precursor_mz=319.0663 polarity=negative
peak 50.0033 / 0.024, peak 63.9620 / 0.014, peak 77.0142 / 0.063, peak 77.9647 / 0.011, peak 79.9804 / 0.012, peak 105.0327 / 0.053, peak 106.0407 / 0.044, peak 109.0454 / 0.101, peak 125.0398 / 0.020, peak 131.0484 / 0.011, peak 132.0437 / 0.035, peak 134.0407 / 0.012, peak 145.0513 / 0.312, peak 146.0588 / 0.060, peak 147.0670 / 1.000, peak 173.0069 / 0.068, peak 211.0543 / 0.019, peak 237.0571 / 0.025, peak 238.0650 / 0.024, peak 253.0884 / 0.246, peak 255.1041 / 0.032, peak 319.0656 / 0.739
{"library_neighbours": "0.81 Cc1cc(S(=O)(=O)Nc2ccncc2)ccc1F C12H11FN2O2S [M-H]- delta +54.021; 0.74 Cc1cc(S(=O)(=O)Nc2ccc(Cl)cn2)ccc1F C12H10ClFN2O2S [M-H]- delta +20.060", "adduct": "[M-H]-", "neutral_mass": "320.0743", "candidate_formulas": "C17H12N4OS (+1.2 ppm), C9H13F5N4OS (+1.7 ppm), C14H13FN4O2S (-2.3 ppm); 35 CHNOPSFCl formulas within 5 ppm", "formula": "C14H13FN4O2S", "smiles": "Cc1nc2c(NS(=O)(=O)c3ccc(F)c(C)c3)cccn2n1", "name": "4-FLUORO-3-METHYL-N-{2-METHYL-[1,2,4]TRIAZOLO[1,5-A]PYRIDIN-8-YL}BENZENE-1-SULFONAMIDE", "instrument": "Orbitrap ID-X, MSn scans merged into one pseudo-MS2", "collision_energy": "merged NCE 20/40/45/60"}
